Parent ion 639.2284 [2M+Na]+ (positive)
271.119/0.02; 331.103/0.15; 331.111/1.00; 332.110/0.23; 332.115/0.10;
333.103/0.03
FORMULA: C15H20N2O3S
PRECURSOR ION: C30H40N4NaO6S2+
INSTRUMENT: Bruker timsTOF Pro 2
COLLISION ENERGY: 20 eV
CCS: 232.0
